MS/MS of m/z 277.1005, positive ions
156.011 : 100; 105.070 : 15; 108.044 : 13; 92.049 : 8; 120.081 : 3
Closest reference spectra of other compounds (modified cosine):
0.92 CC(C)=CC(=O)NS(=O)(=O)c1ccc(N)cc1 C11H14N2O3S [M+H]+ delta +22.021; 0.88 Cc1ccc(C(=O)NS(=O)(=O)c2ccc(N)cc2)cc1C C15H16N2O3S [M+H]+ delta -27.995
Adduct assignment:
[M+H]+
What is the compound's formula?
C14H16N2O2S
What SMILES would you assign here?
c1cc(S(=O)(=O)NCCc2ccccc2)ccc1N
MS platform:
Orbitrap ID-X
Energy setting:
NCE 20%
